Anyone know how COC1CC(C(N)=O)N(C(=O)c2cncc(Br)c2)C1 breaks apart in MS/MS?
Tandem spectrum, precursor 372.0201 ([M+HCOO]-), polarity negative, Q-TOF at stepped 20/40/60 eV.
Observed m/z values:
# +++ (> 30 %)
78.9177 [Br-]
# ++ (5–30 %)
326.0032,204.0853,94.0281 [C5H4NO-],293.9817,171.0548 [C10H7N2O-]
Ion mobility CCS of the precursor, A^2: 172.4
